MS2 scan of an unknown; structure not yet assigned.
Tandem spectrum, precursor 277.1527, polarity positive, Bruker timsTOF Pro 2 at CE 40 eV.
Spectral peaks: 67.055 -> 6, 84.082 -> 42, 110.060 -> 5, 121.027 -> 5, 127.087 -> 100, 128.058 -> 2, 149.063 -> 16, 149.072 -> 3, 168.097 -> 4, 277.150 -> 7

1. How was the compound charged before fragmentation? [M+Na]+
2. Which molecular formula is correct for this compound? C13H22N2O3
3. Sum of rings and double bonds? 4
4. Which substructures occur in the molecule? ester, urea, pyrrolidine
5. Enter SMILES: NC(=O)N1CCCC1COC(=O)CC1CCCC1
